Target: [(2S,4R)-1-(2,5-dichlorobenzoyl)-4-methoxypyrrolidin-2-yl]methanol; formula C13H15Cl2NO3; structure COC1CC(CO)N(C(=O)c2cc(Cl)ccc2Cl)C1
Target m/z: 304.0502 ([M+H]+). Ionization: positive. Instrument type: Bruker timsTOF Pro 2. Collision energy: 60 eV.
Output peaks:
mz, I(rel), Ion
74.016, 3, C6H2+
108.985, 39, C6H2Cl+
144.961, 100, C6H3Cl2+
172.961, 49, 
Ion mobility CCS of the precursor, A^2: 162.2
